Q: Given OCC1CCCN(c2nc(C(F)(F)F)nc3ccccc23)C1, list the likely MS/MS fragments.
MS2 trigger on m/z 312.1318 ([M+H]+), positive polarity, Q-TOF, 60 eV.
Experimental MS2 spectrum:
78.0156:42 79.0544:7 102.0349:18 129.0458:100 179.0422:7 194.0531:9 206.0533:17 226.0595:22
